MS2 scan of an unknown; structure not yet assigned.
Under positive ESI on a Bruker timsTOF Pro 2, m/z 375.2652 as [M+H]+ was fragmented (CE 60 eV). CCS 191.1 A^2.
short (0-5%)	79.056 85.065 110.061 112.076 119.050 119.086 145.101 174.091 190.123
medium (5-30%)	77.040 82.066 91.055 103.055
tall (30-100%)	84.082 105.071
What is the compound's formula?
C22H34N2O3
Best-matching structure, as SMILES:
Cc1cccc(C(C)(C)CNC(=O)N2CCC(OCC3CCCO3)CC2)c1
